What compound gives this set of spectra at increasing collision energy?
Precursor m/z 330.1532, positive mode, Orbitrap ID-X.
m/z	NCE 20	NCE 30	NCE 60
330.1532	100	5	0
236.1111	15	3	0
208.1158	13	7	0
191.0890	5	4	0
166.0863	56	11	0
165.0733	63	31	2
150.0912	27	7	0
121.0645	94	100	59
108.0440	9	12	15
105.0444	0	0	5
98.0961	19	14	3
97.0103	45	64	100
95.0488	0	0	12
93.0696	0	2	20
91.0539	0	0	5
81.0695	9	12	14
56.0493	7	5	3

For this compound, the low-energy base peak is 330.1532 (C19H24NO2S+) and the high-energy base peak is 97.0103 (C5H5S+).
adduct	[M+H]+
fragments	236.1111 C13H18NOS+; 208.1158 C12H18NS+; 166.0863 C9H12NO2+; 165.0733 C10H13S+; 150.0912 C9H12NO+; 121.0645 C8H9O+; 98.0961 C6H12N+; 97.0103 C5H5S+
formula	C19H23NO2S
smiles	CC(Oc1ccccc1)C(=O)NCC1(c2ccsc2)CCCC1
